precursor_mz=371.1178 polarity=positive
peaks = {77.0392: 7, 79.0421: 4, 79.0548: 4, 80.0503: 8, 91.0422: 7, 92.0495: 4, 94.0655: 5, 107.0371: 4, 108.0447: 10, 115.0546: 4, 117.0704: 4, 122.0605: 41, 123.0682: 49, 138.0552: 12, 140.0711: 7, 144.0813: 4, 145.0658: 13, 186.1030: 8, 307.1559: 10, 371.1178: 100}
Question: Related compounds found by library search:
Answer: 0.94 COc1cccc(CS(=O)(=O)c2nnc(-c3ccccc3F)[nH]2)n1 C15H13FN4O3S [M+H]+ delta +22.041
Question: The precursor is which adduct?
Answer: [M+H]+
Question: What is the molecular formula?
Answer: C18H18N4O3S
Question: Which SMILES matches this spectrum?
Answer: n1c(CS(=O)(=O)c2nc(-c3ccc4c(c3)CCC4)n[nH]2)cccc1OC
Question: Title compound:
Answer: 2-({[3-(2,3-dihydro-1H-inden-5-yl)-1H-1,2,4-triazol-5-yl]sulfonyl}methyl)-6-methoxypyridine
Question: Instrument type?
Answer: Bruker timsTOF Pro 2
Question: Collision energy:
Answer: stepped 20/40/60 eV
Question: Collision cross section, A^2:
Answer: 188.6
